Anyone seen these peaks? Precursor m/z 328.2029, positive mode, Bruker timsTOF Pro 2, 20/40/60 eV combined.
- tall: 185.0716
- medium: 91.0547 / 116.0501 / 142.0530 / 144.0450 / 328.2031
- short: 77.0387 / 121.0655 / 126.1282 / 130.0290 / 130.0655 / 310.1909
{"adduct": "[M+H]+", "formula": "C19H25N3O2", "smiles": "Cn1cc(C(=O)N2CCC(O)CC(C)(C)C2)c(-c2ccccc2)n1"}
